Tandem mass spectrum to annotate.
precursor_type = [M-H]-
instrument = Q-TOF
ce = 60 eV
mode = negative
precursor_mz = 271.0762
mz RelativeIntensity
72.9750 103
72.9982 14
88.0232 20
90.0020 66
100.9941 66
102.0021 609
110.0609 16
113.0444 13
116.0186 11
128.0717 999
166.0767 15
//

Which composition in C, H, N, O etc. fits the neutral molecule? C11H16N2O4S. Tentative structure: O=C(CN1CSCC1=O)NC1(C(=O)O)CCCC1. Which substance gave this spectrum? 1-[2-(4-oxo-1,3-thiazolidin-3-yl)acetamido]cyclopentane-1-carboxylic acid.
